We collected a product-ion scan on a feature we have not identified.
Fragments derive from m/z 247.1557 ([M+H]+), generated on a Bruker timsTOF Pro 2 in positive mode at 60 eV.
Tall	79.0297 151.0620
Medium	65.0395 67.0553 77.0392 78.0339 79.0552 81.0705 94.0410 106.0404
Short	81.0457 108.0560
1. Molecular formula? C13H18N4O
2. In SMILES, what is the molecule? C12CCCCC1CCN2c1ccc(C(N)=O)nn1
